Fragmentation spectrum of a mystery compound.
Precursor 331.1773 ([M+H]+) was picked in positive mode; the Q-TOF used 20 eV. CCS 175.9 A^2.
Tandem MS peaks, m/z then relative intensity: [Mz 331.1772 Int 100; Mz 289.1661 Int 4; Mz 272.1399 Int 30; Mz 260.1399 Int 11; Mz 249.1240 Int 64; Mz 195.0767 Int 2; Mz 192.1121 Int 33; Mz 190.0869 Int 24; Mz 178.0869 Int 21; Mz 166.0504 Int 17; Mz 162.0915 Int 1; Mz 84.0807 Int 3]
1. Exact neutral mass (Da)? 330.1692
2. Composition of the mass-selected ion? C17H23N4O3+
3. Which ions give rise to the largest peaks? 272.1399 C15H18N3O2+; 249.1240 C13H17N2O3+; 192.1121 C10H14N3O+
4. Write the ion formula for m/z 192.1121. C10H14N3O+
5. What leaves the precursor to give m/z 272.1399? C2H5NO
6. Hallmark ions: 84.0807 = tetrahydropyridinium (piperidine type)
7. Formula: C17H22N4O3
8. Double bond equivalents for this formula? 9
9. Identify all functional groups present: amide, piperidine, furan, pyrazole
10. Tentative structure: CC(=O)NCc1ccc(C(=O)N2CCCC(n3cc(C)cn3)C2)o1
